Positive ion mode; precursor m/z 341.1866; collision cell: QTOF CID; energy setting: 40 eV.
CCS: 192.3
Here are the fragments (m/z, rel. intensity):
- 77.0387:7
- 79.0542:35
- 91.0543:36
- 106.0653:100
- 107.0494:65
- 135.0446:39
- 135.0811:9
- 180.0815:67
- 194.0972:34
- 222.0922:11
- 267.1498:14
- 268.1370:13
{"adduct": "[M+H]+", "neutral_mass": "340.1787", "formula": "C20H24N2O3", "precursor_ion": "C20H25N2O3+", "fragments": "180.0815 C13H10N+, 135.0446 C8H7O2+, 107.0494 C7H7O+, 106.0653 C7H8N+, 91.0543 C7H7+", "diagnostic_ions": "91.0543 = benzyl/tropylium, 77.0387 = phenyl", "rdbe": "10", "smiles": "CCOC(=O)C(Nc1ccc(CC(=O)N(C)C)cc1)c1ccccc1", "name": "ethyl 2-({4-[(dimethylcarbamoyl)methyl]phenyl}amino)-2-phenylacetate"}
